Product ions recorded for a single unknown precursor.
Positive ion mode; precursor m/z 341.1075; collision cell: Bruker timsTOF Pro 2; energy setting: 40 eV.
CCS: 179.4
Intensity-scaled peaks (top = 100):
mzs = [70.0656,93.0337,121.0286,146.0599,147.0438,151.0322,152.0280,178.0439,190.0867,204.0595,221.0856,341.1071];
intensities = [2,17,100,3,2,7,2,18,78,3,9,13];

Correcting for [M+H]+, the parent compound comes out at 341.1075 - 1.0073 = 340.1002 Da.
Mass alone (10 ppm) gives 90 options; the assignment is C17H16N4O2S, error +2.4 ppm, RDBE 12.
Here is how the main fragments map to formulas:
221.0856 C10H13N4S+, loss of C7H4O2
190.0867 C11H12NO2+, loss of C6H5N3S
178.0439 C8H8N3S+, loss of C9H9NO2
121.0286 C7H5O2+, loss of C10H12N4S
93.0337 C6H5O+, loss of C11H12N4OS
Substructure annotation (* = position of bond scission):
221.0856 *N1CCN(c2ncnc3ccsc23)CC1
190.0867 *CCN(CC*)C(=O)c1cccc(O)c1
121.0286 *C(=O)c1cccc(O)c1
93.0337 *c1cccc(O)c1
This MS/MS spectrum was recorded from O=C(c1cccc(O)c1)N1CCN(c2ncnc3ccsc23)CC1, which has the formula C17H16N4O2S.
